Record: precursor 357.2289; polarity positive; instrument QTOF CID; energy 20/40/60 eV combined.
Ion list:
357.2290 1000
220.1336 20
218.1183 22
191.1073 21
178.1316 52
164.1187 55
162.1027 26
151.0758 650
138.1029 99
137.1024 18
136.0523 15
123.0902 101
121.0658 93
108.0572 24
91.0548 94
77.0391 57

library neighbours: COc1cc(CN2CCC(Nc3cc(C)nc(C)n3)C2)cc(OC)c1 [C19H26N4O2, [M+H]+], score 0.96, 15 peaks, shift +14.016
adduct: [M+H]+
neutral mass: 356.2212
candidate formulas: C20H28N4O2 (+1.1 ppm), C10H29FN10OS (-4.0 ppm), C15H28F4N4O (+4.8 ppm), C15H34FN2O4P (-6.7 ppm), C13H33N4O5P (+7.8 ppm); 34 CHNOPSFCl formulas within 10 ppm
formula: C20H28N4O2
precursor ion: C20H29N4O2+
fragments: 151.0758 C9H11O2+; 138.1029 C7H12N3+; 123.0902 C7H11N2+; 121.0658 C8H9O+; 91.0548 C7H7+
smiles: CCc1cc(NC2CCN(Cc3cc(OC)cc(OC)c3)C2)nc(C)n1
